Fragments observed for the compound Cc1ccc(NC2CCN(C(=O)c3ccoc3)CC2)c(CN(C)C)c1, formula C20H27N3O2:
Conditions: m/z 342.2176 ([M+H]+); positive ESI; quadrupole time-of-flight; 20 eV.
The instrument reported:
intense: 297.160	186.128	160.112
moderate: 214.086	84.081
faint: 342.216	279.150	176.071
